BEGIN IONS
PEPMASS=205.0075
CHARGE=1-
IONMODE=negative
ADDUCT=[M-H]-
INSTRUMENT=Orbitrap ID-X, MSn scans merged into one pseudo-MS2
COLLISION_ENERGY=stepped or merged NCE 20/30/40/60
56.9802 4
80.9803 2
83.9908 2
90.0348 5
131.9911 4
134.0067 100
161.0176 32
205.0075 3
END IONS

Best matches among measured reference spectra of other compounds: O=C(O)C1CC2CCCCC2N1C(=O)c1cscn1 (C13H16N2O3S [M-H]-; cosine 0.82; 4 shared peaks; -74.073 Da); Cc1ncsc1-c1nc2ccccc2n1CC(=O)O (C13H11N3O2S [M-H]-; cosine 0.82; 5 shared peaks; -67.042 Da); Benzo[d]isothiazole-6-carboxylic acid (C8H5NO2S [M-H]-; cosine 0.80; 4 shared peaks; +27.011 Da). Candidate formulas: C8H8ClFO3 (+0.9 ppm), C9H6N2O2S (-1.1 ppm), C7H8FO4P (+1.7 ppm), C5H9ClF2O4 (-4.7 ppm); 8 CHNOPSFCl formulas within 5 ppm. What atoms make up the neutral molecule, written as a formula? C9H6N2O2S. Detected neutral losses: CO2 (carbon dioxide) to 161.0176. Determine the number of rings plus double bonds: 8. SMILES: O=C(O)c1ccc(-c2cscn2)nc1.
